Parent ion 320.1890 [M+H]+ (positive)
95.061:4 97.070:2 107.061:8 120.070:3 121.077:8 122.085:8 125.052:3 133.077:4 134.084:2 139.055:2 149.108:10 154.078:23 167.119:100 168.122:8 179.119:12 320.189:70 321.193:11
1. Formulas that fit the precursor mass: C13H23F2N5O2 (-0.8 ppm), C8H24ClF2N9 (+1.9 ppm), C16H22FN5O (+2.8 ppm), C10H24F3N5O3 (-4.4 ppm), C13H26FN5OS (-7.8 ppm); 17 CHNOPSFCl formulas within 10 ppm
2. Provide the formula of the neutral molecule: C16H22FN5O
3. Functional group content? imidazole, pyrimidine, aryl fluoride
4. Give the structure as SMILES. CCc1ncnc(NCC2CCCOC2c2nccn2C)c1F
5. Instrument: Bruker timsTOF Pro 2
6. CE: 20/40/60 eV combined
7. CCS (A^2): 173.7
